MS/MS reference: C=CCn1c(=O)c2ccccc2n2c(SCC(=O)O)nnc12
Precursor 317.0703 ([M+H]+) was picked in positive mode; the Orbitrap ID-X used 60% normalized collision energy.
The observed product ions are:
231.034 : 81; 229.054 : 20; 225.077 : 35; 218.026 : 32;
217.018 : 19; 200.082 : 22; 199.074 : 27; 198.066 : 40;
196.063 : 88; 185.071 : 25; 184.063 : 22; 183.055 : 34;
168.068 : 31; 162.001 : 100; 145.040 : 34; 41.039 : 28
